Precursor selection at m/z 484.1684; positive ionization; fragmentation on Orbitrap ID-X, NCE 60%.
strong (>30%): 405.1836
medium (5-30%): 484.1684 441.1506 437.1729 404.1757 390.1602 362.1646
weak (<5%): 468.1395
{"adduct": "[M+H]+", "formula": "C28H25N3O3S", "smiles": "COc1ccc2cc(-c3c(-c4ccncc4)nc(-c4ccc(S(C)(=O)=O)cc4C)n3C)ccc2c1"}
